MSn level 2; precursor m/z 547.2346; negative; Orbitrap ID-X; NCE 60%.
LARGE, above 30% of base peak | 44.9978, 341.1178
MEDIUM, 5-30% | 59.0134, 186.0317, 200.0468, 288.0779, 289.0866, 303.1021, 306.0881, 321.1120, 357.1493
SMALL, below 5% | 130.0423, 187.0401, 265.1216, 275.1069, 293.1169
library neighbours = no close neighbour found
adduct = [M+HCOO]-
neutral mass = 502.2367
candidate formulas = C28H35FO7 (-0.6 ppm), C24H32ClFN8O (-1.5 ppm), C15H34F4N6O8 (-2.0 ppm), C21H32F6N4O3 (-2.9 ppm), C15H34N8O11 (+3.4 ppm); 129 CHNOPSFCl formulas within 5 ppm
formula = C28H35FO7
class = Pregnane steroids
smiles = CC(=O)OCC(=O)C12OC3(CCCC3)OC1CC1C3CCC4=CC(=O)C=CC4(C)C3(F)C(O)CC12C
name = amcinonide
